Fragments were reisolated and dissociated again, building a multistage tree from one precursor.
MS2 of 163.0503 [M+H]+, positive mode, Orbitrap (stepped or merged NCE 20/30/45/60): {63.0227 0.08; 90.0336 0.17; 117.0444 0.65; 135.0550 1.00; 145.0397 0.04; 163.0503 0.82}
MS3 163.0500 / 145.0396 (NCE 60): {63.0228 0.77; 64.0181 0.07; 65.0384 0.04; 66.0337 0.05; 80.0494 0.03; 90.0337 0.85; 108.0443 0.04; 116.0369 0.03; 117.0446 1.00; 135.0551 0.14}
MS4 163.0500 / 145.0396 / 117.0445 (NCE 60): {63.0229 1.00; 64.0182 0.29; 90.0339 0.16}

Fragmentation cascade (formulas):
C8H7N2O2+, minus H2O gives C8H5N2O+, minus CO gives C7H5N2+
- Give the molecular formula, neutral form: C8H6N2O2
- SMILES: c12ccc(C(=O)O)nc1cc[nH]2
